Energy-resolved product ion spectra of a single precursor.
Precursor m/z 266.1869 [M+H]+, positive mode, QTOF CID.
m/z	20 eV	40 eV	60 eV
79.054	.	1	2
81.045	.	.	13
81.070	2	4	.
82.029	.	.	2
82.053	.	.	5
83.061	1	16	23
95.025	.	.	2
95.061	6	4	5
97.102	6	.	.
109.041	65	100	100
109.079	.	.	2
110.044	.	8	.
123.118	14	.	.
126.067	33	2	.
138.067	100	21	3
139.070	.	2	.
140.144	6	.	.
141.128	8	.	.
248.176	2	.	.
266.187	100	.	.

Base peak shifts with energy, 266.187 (C14H24N3O2+) first, then 109.041 (C5H5N2O+) at the top of the ramp.
FRAGMENTS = 138.067 C6H8N3O+, 126.067 C5H8N3O+, 123.118 C9H15+, 109.041 C5H5N2O+, 83.061 C4H7N2+, 81.045 C4H5N2+
FORMULA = C14H23N3O2
SMILES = Cn1nccc1C(=O)NCC1CCOC1C(C)(C)C
